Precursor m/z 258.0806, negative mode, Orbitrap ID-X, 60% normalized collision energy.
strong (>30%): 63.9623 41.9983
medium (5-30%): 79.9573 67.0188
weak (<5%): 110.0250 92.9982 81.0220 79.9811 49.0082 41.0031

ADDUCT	[M-H]-
CANDIDATE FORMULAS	C11H17NO4S (+0.2 ppm), C9H11F2N5O2 (-0.8 ppm), C8H15F2NO6 (+4.4 ppm); 11 CHNOPSFCl formulas within 5 ppm
FORMULA	C11H17NO4S
DIAGNOSTIC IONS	41.9983 = cyanate
SMILES	CCC(CC)CS(=O)(=O)NC(=O)c1ccco1
